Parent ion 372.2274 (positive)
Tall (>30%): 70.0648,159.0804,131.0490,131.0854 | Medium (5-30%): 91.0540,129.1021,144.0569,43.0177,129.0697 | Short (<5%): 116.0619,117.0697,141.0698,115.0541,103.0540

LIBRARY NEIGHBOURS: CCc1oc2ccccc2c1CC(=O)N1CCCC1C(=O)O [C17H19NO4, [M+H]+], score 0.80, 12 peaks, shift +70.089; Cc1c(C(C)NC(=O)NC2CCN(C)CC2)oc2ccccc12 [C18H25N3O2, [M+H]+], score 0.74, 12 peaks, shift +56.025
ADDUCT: [M+H]+
CANDIDATE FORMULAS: C17H33F3NO2P (+0.1 ppm), C15H30N7O2P (+0.7 ppm), C21H29N3O3 (-2.1 ppm); 21 CHNOPSFCl formulas within 5 ppm
FORMULA: C21H29N3O3
SMILES: CCc1oc2ccccc2c1CN(C)C(=O)C1CCCN1C(=O)NC(C)C
INSTRUMENT: Orbitrap ID-X
COLLISION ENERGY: 60% (normalized)
